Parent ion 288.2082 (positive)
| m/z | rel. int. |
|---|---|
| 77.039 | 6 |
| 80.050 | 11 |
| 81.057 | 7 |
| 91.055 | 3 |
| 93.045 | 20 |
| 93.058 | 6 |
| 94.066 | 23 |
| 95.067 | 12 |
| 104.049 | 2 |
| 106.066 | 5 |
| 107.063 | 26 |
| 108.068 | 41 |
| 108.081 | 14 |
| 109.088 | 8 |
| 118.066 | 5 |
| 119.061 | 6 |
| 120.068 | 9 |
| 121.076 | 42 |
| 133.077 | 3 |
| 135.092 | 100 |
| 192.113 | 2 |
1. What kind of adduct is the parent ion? [M+H]+
2. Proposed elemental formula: C17H25N3O
3. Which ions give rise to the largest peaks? 135.092 C8H11N2+, 121.076 C7H9N2+, 108.068 C6H8N2+
4. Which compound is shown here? 4-(2-cyclopropyl-3,3-dimethylazetidine-1-carbonyl)-2-methyl-4,5,6,7-tetrahydro-2H-indazole
5. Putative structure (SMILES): Cn1cc2c(n1)CCCC2C(=O)N1CC(C)(C)C1C1CC1
6. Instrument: Bruker timsTOF Pro 2
7. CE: 60 eV
